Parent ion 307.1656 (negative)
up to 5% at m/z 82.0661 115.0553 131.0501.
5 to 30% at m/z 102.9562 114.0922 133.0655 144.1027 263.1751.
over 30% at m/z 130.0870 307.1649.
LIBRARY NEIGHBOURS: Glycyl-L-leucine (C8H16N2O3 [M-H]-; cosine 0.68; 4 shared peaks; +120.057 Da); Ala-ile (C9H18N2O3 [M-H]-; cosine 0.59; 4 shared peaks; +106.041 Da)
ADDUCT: [M-H]-
FORMULA: C16H24N2O4
FRAGMENTS: 144.1027 C7H14NO2-; 130.0870 C6H12NO2-; 114.0922 C6H12NO-
NP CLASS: Amino acids and Peptides > Small peptides > Dipeptides
GROUPS: carboxylic acid, amide, alcohol, primary amine, benzene ring
NAME: Bestatin
SMILES: C(N)(Cc1ccccc1)C(O)C(=O)NC(CC(C)C)C(=O)O
REPORTED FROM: Streptomyces olivoreticuli, Streptomyces abikoensis
INSTRUMENT: Orbitrap ID-X, MSn scans merged into one pseudo-MS2
COLLISION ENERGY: stepped or merged NCE 20/30/40/60
